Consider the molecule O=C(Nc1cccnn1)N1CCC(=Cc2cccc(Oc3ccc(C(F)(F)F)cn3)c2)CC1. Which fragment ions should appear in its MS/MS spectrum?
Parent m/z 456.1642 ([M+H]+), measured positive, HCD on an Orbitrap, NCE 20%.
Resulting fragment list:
122.0343 (700, C5H4N3O+), 239.0886 (135), 240.0920 (128), 333.1208 (114, C18H16F3N2O+), 335.1364 (999, C18H18F3N2O+), 361.1156 (64, C19H16F3N2O2+), 379.1252 (49), 456.1640 (492, C23H21F3N5O2+)
